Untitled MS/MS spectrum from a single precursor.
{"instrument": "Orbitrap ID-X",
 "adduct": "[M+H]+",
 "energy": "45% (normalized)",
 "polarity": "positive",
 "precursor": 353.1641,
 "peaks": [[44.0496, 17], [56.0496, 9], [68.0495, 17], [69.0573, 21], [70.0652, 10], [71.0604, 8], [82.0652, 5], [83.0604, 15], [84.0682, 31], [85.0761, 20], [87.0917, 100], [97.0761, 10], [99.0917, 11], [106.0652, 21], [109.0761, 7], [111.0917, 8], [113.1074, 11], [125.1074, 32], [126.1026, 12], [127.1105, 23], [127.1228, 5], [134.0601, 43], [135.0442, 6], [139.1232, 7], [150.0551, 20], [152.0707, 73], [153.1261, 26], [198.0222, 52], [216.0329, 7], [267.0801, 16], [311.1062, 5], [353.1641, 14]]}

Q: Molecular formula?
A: C16H24N4O3S
Q: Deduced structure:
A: Cc1ccc(S(=O)(=O)N2CCC(N3CCNCC3)C2)cc1C(N)=O
